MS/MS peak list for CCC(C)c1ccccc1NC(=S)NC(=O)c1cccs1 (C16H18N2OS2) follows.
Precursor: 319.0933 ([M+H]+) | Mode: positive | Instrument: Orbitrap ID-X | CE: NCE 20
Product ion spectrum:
85.011(0.02)
110.990(0.17)
128.016(1.00)
150.128(0.13)
158.096(0.03)
180.984(0.10)
192.084(0.02)
240.988(0.03)
319.094(0.08)
